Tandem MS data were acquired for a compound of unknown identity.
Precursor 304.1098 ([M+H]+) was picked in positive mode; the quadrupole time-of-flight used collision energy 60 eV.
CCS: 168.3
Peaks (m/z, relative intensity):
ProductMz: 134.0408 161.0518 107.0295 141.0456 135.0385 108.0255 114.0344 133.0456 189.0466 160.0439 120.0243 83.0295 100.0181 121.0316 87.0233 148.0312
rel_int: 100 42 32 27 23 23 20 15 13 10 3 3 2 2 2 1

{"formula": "C15H14FN3O3", "smiles": "O=C(O)C1CCCN1C(=O)c1ccc(-n2cccn2)c(F)c1"}
